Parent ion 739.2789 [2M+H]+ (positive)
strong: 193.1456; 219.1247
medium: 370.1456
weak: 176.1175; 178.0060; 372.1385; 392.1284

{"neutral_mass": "369.1356", "formula": "C19H20ClN5O", "precursor_ion": "C38H41Cl2N10O2+", "smiles": "O=C(c1[nH]c2ccccc2c1Cl)N1CCC(c2nncn2C2CC2)CC1", "instrument": "Bruker timsTOF Pro 2", "collision_energy": "60 eV", "ccs": "266.6"}
